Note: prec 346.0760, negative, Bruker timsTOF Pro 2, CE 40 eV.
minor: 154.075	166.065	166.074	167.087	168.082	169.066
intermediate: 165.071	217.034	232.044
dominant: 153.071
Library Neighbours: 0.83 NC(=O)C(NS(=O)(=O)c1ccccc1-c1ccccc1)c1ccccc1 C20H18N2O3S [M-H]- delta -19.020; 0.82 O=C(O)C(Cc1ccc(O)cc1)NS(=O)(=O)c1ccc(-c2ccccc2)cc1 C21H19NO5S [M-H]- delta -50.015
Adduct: [M-H]-
Formula: C17H17NO5S
Precursor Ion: C17H16NO5S-
Smiles: O=C(O)C1(NS(=O)(=O)c2ccccc2-c2ccccc2)CCOC1
Name: 3-{[1,1'-biphenyl]-2-sulfonamido}oxolane-3-carboxylic acid
